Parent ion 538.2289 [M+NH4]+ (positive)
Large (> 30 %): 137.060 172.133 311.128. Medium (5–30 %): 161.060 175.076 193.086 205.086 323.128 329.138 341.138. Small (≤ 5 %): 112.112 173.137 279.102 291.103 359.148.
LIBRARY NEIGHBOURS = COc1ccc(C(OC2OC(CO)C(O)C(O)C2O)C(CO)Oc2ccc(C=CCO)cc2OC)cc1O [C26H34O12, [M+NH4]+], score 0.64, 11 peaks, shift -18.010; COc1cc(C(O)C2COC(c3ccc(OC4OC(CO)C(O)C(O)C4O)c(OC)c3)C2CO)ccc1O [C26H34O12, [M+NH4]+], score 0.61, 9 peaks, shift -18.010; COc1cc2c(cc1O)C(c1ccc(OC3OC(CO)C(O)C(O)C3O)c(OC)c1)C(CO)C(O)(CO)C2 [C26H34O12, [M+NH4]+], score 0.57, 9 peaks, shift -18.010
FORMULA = C26H32O11
CLASS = 2-arylbenzofuran flavonoids
GROUPS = alcohol, methoxy, glycoside, benzene ring
SMILES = COc1cc(C2Oc3c(OC)cc(C=CCO)cc3C2CO)ccc1OC1OC(CO)C(O)C(O)C1O
NAME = Dehydrodiconiferyl alcohol 4-O-beta-D-glucopyranoside
REPORTED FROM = Pedicularis torta, Pedicularis longiflora
INSTRUMENT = Orbitrap ID-X
COLLISION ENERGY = 20% (normalized)
